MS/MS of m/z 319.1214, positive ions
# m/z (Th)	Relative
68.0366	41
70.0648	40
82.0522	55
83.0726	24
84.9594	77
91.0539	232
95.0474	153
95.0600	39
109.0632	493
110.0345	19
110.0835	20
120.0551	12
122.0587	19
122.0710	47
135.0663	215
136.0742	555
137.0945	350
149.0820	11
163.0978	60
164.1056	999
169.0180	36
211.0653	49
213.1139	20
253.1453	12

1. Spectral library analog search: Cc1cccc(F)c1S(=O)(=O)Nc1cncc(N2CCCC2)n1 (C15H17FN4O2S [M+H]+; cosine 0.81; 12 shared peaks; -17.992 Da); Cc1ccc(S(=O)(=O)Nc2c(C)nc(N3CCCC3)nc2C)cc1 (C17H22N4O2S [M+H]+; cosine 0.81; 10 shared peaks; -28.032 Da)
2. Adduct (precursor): [M+H]+
3. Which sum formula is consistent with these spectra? C15H18N4O2S
4. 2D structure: O=S(=O)(Cc1ccccc1)Nc1cnc(N2CCCC2)nc1
5. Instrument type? Orbitrap ID-X
6. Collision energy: NCE 60
